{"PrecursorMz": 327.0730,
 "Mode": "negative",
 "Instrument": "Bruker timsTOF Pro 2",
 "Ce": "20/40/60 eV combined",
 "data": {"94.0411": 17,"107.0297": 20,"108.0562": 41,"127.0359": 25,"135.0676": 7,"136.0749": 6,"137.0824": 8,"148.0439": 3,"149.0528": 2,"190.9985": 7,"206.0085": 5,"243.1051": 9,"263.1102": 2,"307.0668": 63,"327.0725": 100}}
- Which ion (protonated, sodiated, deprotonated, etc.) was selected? [M-H]-
- Candidate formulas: C13H14F2N4O2S (-0.8 ppm), C7H13F5N4O5 (-1.0 ppm), C9H17ClF4N2O4 (-3.1 ppm), C10H16Cl2F2N6 (+6.5 ppm); 81 CHNOPSFCl formulas within 10 ppm
- What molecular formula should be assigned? C13H14F2N4O2S
- Peak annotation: 307.0668 C13H12FN4O2S-, 127.0359 C7H5F2-, 108.0562 C5H6N3-
- NEUTRAL_LOSSES: FH (hydrogen fluoride) to 307.0668
- Give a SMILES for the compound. Cc1cc(F)c(S(=O)(=O)N2CCC(c3nnc[nH]3)C2)cc1F
